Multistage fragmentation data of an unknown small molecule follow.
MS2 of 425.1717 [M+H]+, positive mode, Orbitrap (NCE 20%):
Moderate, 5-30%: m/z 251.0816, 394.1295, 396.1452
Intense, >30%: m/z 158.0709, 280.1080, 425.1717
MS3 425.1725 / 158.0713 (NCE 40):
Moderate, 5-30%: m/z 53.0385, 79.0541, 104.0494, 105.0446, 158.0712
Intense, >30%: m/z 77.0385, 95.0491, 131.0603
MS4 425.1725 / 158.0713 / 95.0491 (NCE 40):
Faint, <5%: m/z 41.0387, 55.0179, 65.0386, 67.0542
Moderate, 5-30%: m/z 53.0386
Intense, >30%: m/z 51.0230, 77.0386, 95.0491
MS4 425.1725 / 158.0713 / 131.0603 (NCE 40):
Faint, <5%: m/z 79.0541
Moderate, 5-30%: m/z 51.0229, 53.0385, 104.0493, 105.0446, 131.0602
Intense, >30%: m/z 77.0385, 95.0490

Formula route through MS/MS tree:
C24H21N6O2+, minus C15H13N3O2 gives C9H8N3+, minus CHN gives C8H7N2+
{"formula": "C24H20N6O2", "smiles": "Cc1ccc(-c2cc(C(=O)NCc3nncn3-c3ccccc3)c3c(C)noc3n2)cc1"}
